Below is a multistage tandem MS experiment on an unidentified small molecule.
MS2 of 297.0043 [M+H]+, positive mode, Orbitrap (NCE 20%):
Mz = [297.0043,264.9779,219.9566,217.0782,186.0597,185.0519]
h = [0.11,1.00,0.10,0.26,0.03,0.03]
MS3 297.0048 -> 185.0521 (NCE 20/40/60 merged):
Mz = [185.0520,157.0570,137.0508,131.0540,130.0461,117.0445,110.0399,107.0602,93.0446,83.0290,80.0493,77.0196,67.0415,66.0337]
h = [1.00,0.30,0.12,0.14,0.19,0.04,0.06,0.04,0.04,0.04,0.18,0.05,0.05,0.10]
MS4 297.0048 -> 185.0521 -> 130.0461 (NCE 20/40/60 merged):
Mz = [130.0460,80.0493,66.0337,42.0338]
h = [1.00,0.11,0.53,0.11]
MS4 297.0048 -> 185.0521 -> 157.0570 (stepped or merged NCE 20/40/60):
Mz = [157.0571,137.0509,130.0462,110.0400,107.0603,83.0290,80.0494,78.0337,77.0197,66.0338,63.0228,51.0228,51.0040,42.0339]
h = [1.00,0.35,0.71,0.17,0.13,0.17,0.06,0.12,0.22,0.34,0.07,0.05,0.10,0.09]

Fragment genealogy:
C9H12BrF2N2O2+ -(CH5BrO)-> C8H7F2N2O+ -(C2HNO)-> C6H6F2N+
C9H12BrF2N2O2+ -(CH5BrO)-> C8H7F2N2O+ -(CO)-> C7H7F2N2+
formula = C9H11BrF2N2O2
smiles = COC(=O)c1cc(Br)cn1CC(F)(F)CN
